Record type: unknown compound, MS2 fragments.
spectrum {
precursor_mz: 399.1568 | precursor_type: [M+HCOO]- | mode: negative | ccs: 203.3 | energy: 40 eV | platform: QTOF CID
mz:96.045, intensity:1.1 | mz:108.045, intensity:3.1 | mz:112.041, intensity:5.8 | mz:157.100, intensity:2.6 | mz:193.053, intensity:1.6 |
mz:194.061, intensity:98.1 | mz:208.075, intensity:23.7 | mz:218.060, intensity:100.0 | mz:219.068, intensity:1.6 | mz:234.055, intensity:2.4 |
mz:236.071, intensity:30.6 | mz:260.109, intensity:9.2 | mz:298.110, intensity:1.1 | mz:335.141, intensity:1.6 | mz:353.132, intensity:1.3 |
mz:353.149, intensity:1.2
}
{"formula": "C20H22N2O4", "smiles": "COc1ccccc1-c1ccccc1C(=O)N1CC(O)C(CC(N)=O)C1"}
